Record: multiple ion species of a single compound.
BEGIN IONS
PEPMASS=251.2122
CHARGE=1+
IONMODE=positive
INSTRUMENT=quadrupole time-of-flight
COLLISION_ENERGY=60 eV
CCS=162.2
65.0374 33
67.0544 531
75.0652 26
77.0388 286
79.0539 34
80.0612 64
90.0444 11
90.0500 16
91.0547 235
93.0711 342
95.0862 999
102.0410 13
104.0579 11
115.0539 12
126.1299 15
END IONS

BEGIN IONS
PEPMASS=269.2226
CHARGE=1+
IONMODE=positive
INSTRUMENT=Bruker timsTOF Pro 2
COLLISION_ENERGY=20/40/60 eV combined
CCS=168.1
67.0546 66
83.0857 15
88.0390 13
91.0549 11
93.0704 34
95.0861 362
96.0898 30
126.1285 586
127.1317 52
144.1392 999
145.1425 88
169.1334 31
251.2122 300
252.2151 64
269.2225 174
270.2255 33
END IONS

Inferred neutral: 268.2155 from 251.2122 as [M+H-H2O]+; 268.2153 from 269.2226 as [M+H]+
What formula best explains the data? C15H28N2O2
Which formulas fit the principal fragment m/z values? from the [M+H]+ precursor, 251.2122 C15H27N2O+, 144.1392 C8H18NO+, 126.1285 C8H16N+, 95.0861 C7H11+, 67.0546 C5H7+
In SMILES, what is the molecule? CC(NC(=O)N(C)CC1CCCCC1O)C1CCC1
Name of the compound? 3-(1-cyclobutylethyl)-1-[(2-hydroxycyclohexyl)methyl]-1-methylurea
